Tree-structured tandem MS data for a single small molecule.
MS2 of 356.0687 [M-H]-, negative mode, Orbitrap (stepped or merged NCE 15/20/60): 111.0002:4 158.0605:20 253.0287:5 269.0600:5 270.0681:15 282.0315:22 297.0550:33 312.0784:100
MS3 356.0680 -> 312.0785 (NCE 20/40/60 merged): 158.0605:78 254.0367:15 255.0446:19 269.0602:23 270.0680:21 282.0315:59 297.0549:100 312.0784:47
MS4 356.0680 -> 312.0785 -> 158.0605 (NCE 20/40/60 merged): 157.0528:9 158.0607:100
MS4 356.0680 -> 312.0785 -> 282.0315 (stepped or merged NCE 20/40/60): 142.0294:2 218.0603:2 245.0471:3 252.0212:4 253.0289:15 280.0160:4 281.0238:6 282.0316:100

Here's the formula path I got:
C19H15ClNO4- -(CO2)-> C18H15ClNO2- -(C8H7ClO)-> C10H8NO-
C19H15ClNO4- -(CO2)-> C18H15ClNO2- -(C2H6)-> C16H9ClNO2-
Question: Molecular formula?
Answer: C19H16ClNO4
Question: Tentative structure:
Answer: COc1ccc2c(c1)c(CC(=O)O)c(C)n2C(=O)c1ccc(Cl)cc1
Question: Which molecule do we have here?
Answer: indomethacin
